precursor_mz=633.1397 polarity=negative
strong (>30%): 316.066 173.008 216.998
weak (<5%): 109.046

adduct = [2M-H]-
neutral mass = 317.0733
formula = C13H16FNO5S
precursor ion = C26H31F2N2O10S2-
rdbe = 6
smiles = CCC1(O)CN(S(=O)(=O)c2cc(C(=O)O)cc(F)c2C)C1
instrument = Bruker timsTOF Pro 2
collision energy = 40 eV
ccs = 233.4
